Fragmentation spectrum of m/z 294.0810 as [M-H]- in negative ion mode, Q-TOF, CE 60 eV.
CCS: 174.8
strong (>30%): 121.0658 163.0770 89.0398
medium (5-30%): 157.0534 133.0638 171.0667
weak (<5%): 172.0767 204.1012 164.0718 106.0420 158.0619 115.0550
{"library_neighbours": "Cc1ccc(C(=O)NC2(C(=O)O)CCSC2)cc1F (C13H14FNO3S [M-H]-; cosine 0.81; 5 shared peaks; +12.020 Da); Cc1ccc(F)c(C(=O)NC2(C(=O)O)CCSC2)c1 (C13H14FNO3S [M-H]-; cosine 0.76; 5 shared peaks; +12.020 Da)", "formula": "C14H17NO4S", "fragments": "133.0638 C9H9O-, 121.0658 C8H9O-, 89.0398 C7H5-", "rdbe": "7", "smiles": "COCc1cccc(C(=O)NC2(C(=O)O)CCSC2)c1", "name": "3-[3-(methoxymethyl)benzamido]thiolane-3-carboxylic acid"}
